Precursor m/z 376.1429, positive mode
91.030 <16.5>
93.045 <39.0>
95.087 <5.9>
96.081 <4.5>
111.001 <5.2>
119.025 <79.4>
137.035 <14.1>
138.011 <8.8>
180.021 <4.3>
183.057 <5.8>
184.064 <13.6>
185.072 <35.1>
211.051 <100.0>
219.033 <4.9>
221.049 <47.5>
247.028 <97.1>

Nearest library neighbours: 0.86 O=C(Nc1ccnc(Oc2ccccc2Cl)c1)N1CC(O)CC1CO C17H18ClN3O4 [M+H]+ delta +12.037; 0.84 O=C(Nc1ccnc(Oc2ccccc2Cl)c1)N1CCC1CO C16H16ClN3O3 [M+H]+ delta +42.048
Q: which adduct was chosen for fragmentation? [M+H]+
Which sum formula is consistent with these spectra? C19H22ClN3O3
What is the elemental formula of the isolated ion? C19H23ClN3O3+
Major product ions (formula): 247.028 C12H8ClN2O2+; 221.049 C11H10ClN2O+; 137.035 C6H5N2O2+; 93.045 C5H5N2+; 91.030 C5H3N2+
Predicted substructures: alcohol, urea, benzene ring, pyridine, pyrrolidine, aryl chloride
Structure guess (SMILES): CCC1(CO)CCCN1C(=O)Nc1ccnc(Oc2ccccc2Cl)c1
Which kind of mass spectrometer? Bruker timsTOF Pro 2
Collision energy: 60 eV
CCS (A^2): 188.3
